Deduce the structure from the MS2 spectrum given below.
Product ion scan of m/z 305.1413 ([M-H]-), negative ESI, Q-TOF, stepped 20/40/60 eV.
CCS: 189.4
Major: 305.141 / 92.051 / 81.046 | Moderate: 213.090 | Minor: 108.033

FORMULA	C18H18N4O
SMILES	Cc1[nH]ncc1C(=O)Nc1ccc(CNc2ccccc2)cc1
NAME	5-methyl-N-{4-[(phenylamino)methyl]phenyl}-1H-pyrazole-4-carboxamide
